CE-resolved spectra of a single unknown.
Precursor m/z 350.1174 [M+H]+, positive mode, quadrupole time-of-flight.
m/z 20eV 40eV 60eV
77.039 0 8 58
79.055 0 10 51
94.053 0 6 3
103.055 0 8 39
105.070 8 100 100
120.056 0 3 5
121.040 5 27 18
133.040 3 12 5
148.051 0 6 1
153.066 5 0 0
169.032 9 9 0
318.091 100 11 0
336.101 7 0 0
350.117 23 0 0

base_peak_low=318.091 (C15H16N3O3S+); base_peak_high=105.070 (C8H9+)
formula	C16H19N3O4S
smiles	COC(=O)c1cc(C2CN(S(=O)(=O)c3ccc(C)cc3C)C2)n[nH]1
